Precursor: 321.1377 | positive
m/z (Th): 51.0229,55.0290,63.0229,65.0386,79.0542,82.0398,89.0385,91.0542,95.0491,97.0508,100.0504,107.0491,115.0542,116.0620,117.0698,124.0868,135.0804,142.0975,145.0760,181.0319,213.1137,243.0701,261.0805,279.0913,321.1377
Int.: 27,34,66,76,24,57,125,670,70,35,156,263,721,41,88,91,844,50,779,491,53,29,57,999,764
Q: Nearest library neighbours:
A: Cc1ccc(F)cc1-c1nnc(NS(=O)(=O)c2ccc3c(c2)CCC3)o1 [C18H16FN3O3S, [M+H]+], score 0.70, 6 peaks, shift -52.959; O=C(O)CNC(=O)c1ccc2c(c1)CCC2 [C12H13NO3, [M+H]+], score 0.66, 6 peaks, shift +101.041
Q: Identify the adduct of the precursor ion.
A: [M+H]+
Q: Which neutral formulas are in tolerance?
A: C15H20N4O2S (-0.9 ppm), C13H14F2N8 (-1.6 ppm), C10H21ClN8S (+1.8 ppm); 23 CHNOPSFCl formulas within 5 ppm
Q: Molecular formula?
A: C15H20N4O2S
Q: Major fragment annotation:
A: 279.0913 C12H15N4O2S+; 261.0805 C12H13N4OS+; 181.0319 C9H9O2S+; 124.0868 C6H10N3+; 117.0698 C9H9+; 115.0542 C9H7+; 91.0542 C7H7+; 89.0385 C7H5+
Q: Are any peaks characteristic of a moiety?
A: 91.0542 = benzyl/tropylium
Q: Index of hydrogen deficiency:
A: 8
Q: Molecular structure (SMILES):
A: CC(C)n1ncnc1CNS(=O)(=O)c1ccc2c(c1)CCC2
Q: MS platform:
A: Orbitrap ID-X, MSn scans merged into one pseudo-MS2
Q: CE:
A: NCE 20/30/40/60 merged
